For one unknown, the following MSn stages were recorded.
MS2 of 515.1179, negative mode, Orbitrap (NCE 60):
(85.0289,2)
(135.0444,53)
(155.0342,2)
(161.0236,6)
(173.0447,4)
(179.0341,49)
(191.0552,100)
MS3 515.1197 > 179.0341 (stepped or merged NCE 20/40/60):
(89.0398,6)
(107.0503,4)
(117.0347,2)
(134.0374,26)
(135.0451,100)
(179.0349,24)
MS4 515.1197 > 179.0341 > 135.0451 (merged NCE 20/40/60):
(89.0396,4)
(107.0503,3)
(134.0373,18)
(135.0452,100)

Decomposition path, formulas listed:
C25H23O12- -(C16H16O8)-> C9H7O4- -(CO2)-> C8H7O2-
ADDUCT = [M-H]-
FORMULA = C25H24O12
NP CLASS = Shikimates and Phenylpropanoids > Phenylpropanoids (C6-C3) > Cinnamic acids and derivatives
NAME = Dicaffeoylquinic acid
SMILES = O=C(C=Cc1ccc(O)c(O)c1)OC1CC(O)(C(=O)O)CC(OC(=O)C=Cc2ccc(O)c(O)c2)C1O
